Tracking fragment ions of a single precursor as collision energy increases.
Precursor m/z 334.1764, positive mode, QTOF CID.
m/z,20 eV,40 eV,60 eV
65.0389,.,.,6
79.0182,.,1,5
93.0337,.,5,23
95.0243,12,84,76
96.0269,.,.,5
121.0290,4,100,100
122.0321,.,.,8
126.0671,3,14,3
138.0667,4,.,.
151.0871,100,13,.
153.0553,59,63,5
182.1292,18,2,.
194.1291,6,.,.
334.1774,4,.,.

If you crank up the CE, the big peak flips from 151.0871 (C8H11N2O+) to 121.0290 (C7H5O2+).
- How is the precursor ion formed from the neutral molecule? [M+H]+
- Determine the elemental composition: C17H23N3O4
- Identify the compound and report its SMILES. COC(=O)c1cc(CN(C)C(=O)c2cnn(C(C)(C)C)c2)oc1C
